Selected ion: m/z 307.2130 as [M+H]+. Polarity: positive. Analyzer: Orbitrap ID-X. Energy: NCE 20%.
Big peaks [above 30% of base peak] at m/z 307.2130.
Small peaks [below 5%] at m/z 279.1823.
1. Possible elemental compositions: C16H26N4O2 (+0.5 ppm), C16H34OS2 (+2.0 ppm), C13H27FN4O3 (-3.3 ppm), C11H27ClN8 (+3.3 ppm), C15H30O6 (+4.8 ppm); 7 CHNOPSFCl formulas within 5 ppm
2. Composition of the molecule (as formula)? C16H26N4O2
3. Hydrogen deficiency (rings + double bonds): 6
4. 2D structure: COCCn1c(C2CCC2)nnc1N1CCOC2(CCC2)C1
